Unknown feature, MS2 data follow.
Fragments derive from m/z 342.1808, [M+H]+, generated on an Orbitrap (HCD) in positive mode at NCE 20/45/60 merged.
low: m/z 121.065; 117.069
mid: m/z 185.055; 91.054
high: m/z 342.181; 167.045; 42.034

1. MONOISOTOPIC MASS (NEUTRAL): 341.1739
2. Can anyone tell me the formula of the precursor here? C19H24N3O3+
3. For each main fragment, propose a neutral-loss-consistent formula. 167.045 C7H7N2O3+; 91.054 C7H7+; 42.034 C2H4N+
4. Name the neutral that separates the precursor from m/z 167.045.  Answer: C12H17N
5. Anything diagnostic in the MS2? 91.054 = benzyl/tropylium
6. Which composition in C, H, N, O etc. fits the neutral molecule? C19H23N3O3
7. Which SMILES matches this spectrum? COc1ncnc(OC)c1C(=O)N1CCC(Cc2ccccc2)CC1
